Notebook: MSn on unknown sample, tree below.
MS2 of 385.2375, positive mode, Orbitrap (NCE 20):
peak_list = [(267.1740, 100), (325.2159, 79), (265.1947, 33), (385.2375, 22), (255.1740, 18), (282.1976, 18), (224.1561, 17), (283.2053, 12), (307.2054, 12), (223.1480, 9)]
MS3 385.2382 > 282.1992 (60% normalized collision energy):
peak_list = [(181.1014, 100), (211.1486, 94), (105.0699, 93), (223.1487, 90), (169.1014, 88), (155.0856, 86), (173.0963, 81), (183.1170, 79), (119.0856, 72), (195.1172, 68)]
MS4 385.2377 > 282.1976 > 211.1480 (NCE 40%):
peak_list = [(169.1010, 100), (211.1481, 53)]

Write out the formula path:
C24H33O4+ -(C4H7O3)-> C20H26O+ -(C4H7O)-> C16H19+
Precursor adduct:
[M+H]+
Composition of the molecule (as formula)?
C24H32O4
Which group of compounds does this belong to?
Lipids and lipid-like molecules > Steroids and steroid derivatives > Pregnane steroids
Top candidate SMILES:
CC(=O)OC1(C(C)=O)CCC2C3C=C(C)C4=CC(=O)CCC4(C)C3CCC21C
Best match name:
Megestrol acetate
